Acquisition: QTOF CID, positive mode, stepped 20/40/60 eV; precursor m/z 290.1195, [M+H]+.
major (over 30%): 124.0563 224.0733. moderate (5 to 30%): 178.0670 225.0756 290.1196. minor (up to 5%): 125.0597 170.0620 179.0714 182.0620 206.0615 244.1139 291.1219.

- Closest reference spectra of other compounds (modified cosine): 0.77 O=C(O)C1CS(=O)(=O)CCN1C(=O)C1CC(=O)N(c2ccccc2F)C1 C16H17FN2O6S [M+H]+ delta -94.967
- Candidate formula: C16H16FNO3
- What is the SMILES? O=C(O)Cc1ccc(NC(=O)C2CC3C=CC2C3)cc1F
